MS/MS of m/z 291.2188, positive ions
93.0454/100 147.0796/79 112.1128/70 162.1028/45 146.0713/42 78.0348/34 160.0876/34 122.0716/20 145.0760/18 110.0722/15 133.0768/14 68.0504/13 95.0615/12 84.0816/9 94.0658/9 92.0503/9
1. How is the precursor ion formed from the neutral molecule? [M+H]+
2. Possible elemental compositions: C16H26N4O (+3.0 ppm), C16H34S2 (+4.6 ppm), C9H23FN10 (+8.3 ppm); 8 CHNOPSFCl formulas within 10 ppm
3. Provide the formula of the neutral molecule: C16H26N4O
4. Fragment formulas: 162.1028 C9H12N3+; 160.0876 C9H10N3+; 146.0713 C8H8N3+; 145.0760 C9H9N2+; 122.0716 C6H8N3+; 112.1128 C7H14N+; 93.0454 C5H5N2+; 78.0348 C5H4N+
5. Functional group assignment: tertiary amine; piperidine; pyrrolidine; pyrimidine
6. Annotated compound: 4-methyl-2-{3-[2-(piperidin-1-yl)ethoxy]pyrrolidin-1-yl}pyrimidine
7. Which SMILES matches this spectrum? Cc1ccnc(N2CCC(OCCN3CCCCC3)C2)n1
8. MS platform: Bruker timsTOF Pro 2
9. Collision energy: 60 eV
